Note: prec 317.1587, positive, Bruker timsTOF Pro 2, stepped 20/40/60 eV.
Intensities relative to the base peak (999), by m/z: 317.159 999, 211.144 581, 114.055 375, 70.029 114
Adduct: [M+Na]+
Formula: C14H22N4O3
Smiles: Cc1nc(C2CCCCCN2C(=O)N2CCOCC2)no1
